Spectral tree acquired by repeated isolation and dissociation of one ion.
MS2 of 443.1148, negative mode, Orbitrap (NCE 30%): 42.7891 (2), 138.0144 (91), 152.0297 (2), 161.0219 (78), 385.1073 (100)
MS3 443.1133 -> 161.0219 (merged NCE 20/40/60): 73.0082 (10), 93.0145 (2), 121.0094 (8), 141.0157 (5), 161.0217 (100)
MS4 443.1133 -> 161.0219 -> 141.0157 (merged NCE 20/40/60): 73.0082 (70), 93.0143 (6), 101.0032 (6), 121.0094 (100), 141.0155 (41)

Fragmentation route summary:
C21H22F3O5S- -(C14H18O4S)-> C7H4F3O- -(FH)-> C7H3F2O-
Q: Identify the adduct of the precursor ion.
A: [M-H]-
Q: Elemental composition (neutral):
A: C21H23F3O5S
Q: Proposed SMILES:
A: CCOC(COc1ccc(C(F)(F)F)cc1)CSc1ccc(OCC(=O)O)c(C)c1
Q: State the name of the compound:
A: Seladelpar
